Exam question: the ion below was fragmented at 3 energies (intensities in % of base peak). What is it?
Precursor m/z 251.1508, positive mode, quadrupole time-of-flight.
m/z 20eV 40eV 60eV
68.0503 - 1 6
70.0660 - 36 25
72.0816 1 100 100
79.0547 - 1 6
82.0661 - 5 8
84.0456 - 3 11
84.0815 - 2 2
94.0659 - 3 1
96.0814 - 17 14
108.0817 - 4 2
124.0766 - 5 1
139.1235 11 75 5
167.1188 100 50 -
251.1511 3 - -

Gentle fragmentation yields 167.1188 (C9H15N2O+) as the main ion, while stronger fragmentation makes 72.0816 (C4H10N+) the main ion.
Adduct: [M+H]+
Fragments: 167.1188 C9H15N2O+; 139.1235 C8H15N2+; 96.0814 C6H10N+; 84.0456 C4H6NO+; 72.0816 C4H10N+; 70.0660 C4H8N+
Formula: C12H18N4O2
Smiles: C=CCN1CCC(N(C)Cc2nnc(C)o2)C1=O
